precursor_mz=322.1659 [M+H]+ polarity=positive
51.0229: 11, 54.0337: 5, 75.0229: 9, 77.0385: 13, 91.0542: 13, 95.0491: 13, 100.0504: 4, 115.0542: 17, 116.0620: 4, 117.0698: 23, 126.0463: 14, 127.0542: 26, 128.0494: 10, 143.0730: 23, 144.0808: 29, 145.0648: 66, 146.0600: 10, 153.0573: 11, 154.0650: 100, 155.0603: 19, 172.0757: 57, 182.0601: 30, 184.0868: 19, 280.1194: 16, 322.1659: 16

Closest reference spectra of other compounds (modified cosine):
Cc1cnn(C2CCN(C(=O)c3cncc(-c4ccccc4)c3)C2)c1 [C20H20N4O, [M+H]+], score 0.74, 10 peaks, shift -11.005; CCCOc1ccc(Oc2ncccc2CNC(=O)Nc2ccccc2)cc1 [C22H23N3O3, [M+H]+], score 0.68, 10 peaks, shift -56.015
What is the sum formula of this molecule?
C18H19N5O
Which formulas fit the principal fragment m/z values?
280.1194 C15H14N5O+; 182.0601 C12H8NO+; 154.0650 C11H8N+; 153.0573 C11H7N+; 77.0385 C6H5+; 75.0229 C6H3+
Structure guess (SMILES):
CC(C)n1ncnc1CNC(=O)c1cncc(-c2ccccc2)c1
MS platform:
Orbitrap ID-X, MSn scans merged into one pseudo-MS2
Collision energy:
merged NCE 20/30/40/45/60
